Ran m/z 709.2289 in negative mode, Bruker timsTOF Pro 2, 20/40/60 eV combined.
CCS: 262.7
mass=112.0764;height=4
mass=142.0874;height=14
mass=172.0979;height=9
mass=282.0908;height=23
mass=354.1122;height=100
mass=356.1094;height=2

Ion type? [2M-H]-. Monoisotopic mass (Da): 355.1187. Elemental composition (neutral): C17H22ClNO5. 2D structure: O=C(O)CCN(C(=O)COCc1ccccc1Cl)C1CCOCC1.
